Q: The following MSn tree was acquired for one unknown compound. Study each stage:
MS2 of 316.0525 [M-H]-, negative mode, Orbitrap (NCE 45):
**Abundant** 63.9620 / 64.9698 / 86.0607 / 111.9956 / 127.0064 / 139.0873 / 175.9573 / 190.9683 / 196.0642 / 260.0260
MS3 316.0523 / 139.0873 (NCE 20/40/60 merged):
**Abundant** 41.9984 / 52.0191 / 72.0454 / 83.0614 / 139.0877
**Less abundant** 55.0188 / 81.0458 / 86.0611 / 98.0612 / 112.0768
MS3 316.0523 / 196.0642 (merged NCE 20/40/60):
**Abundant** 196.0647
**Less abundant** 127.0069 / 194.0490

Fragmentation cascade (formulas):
C12H15ClN3O3S-, minus C5H4ClNO2S gives C7H11N2O-
Question: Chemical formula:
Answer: C12H16ClN3O3S
Question: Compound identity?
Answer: 5-chloro-N-(1-propanoylpyrrolidin-3-yl)pyridine-3-sulfonamide
Question: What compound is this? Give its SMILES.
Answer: CCC(=O)N1CCC(NS(=O)(=O)c2cncc(Cl)c2)C1
